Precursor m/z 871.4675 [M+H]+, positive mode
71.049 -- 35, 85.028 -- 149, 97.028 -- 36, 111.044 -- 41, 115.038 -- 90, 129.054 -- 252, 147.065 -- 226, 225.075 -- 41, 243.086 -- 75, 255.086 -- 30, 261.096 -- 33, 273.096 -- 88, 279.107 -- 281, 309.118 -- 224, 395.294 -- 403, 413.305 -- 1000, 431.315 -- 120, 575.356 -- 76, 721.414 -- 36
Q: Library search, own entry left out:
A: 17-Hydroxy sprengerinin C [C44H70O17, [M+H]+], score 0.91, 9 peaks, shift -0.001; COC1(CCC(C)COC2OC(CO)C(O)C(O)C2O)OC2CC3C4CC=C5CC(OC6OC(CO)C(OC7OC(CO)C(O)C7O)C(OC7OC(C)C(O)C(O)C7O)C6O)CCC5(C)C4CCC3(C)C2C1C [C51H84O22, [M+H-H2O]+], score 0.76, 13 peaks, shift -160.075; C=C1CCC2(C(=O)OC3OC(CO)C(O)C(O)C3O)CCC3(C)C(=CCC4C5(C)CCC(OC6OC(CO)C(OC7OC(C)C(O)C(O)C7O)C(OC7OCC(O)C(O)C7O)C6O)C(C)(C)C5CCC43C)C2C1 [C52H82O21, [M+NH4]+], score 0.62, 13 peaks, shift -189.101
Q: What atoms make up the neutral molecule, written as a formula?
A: C44H70O17
Q: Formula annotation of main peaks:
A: 431.315 C27H43O4+; 413.305 C27H41O3+; 395.294 C27H39O2+; 147.065 C6H11O4+; 129.054 C6H9O3+; 115.038 C5H7O3+; 111.044 C6H7O2+; 85.028 C4H5O2+
Q: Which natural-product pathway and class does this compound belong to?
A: Terpenoids > Steroids
Q: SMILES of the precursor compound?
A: CC1CCC2(OC1)OC1CC3C4CC=C5CC(OC6OC(CO)C(OC7OC(CO)C(O)C7O)C(O)C6OC6OC(C)C(O)C(O)C6O)CCC5(C)C4CCC3(C)C1(O)C2C
Q: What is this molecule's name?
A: PolyphyllinH
Q: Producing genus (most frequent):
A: Paris
Q: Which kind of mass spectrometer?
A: Orbitrap ID-X
Q: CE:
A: 15% (normalized)
